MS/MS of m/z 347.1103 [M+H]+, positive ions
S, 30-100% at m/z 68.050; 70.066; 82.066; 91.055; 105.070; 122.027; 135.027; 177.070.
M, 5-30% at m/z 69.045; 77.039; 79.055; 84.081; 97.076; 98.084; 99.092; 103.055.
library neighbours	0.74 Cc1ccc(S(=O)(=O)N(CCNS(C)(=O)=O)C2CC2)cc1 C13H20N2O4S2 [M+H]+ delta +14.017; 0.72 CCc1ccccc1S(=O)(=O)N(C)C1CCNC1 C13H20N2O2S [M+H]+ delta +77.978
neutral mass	346.1021
formula	C14H22N2O4S2
smiles	CCc1ccccc1S(=O)(=O)N(CCNS(C)(=O)=O)C1CC1
instrument	Bruker timsTOF Pro 2
collision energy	40 eV
ccs	168.5
